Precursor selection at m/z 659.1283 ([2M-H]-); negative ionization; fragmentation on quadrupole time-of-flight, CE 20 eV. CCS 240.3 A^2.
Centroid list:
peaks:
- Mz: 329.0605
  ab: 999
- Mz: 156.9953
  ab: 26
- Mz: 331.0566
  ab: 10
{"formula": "C16H14N2O4S", "precursor_ion": "C32H27N4O8S2-", "smiles": "O=S(=O)(Cc1nnc(Cc2ccccc2)o1)c1ccc(O)cc1"}
